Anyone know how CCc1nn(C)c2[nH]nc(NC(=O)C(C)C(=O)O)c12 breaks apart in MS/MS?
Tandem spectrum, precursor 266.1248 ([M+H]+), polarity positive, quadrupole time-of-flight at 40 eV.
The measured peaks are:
81.045 / 0.03
122.072 / 0.05
123.067 / 0.04 (C5H7N4+)
134.059 / 0.07
149.083 / 1.00 (C7H9N4+)
151.098 / 0.07 (C7H11N4+)
192.089 / 0.02 (C8H10N5O+)
